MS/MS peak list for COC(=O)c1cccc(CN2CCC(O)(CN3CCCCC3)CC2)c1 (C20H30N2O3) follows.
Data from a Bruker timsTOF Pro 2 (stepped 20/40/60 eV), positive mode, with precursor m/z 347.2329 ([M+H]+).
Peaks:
x:149.061 y:100 annotation:C9H9O2+
x:347.234 y:87 annotation:C20H31N2O3+
x:262.144 y:78 annotation:C15H20NO3+
x:119.050 y:32 annotation:C8H7O+
x:152.144 y:29 annotation:C10H18N+
x:246.149 y:21 annotation:C15H20NO2+
x:150.129 y:18 annotation:C10H16N+
x:91.055 y:18 annotation:C7H7+
x:244.133 y:16 annotation:C15H18NO2+
x:329.222 y:12 annotation:C20H29N2O2+
x:96.082 y:11 annotation:C6H10N+
x:180.163 y:8 annotation:C11H20N2+
x:84.081 y:7 annotation:C5H10N+
x:82.065 y:4 annotation:C5H8N+
x:98.097 y:4 annotation:C6H12N+
x:182.155 y:4 annotation:C11H20NO+
x:95.074 y:3 annotation:C6H9N+
x:138.128 y:3 annotation:C9H16N+
x:124.113 y:3 annotation:C8H14N+
x:94.066 y:3 annotation:C6H8N+
Collision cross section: 183.4
